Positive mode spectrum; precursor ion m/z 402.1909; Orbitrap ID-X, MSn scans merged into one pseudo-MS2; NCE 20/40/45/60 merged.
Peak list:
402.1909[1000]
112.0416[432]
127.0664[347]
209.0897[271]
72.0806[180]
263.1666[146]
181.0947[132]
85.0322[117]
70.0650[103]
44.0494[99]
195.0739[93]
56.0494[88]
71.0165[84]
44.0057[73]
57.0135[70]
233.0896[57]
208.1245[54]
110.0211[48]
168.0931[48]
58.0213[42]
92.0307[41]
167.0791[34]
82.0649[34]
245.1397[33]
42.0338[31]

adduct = [M+H]+
formula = C18H23F4N5O
smiles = n1cnc(N2CC3CN(C4CCN(CC(F)(F)F)C4=O)CC3C2)c(F)c1CC
